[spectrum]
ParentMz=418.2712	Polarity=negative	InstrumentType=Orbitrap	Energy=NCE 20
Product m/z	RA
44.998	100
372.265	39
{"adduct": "[M+HCOO]-", "neutral_mass": "373.2729", "precursor_ion": "C23H36N3O4-", "formula": "C22H35N3O2", "groups": "amide; piperidine", "smiles": "Cc1[nH]c(C(=O)N2CCC(CC(=O)NC3CCCCCC3)CC2)c(C)c1C", "name": "N-cycloheptyl-2-[1-(3,4,5-trimethyl-1H-pyrrole-2-carbonyl)piperidin-4-yl]acetamide"}
